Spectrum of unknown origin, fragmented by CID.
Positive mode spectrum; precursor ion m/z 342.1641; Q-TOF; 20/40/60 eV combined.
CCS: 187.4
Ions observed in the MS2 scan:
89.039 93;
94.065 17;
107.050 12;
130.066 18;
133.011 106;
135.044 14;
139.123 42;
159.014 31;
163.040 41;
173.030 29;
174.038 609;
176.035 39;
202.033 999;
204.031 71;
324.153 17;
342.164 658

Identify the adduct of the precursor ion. [M+H]+. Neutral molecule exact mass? 341.1562. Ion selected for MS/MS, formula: C19H24N3OS+. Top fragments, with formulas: 202.033 C11H8NOS+; 174.038 C10H8NS+; 159.014 C9H5NS+; 139.123 C8H15N2+; 89.039 C7H5+. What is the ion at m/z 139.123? C8H15N2+. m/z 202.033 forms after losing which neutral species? C8H16N2. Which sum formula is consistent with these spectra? C19H23N3OS. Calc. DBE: 10. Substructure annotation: amide, tertiary amine, benzene ring, piperidine, pyrrolidine, thiazole. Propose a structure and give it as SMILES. Cc1nc(-c2ccc(C(=O)N3CC4CCN(C)CC4C3)cc2)cs1.
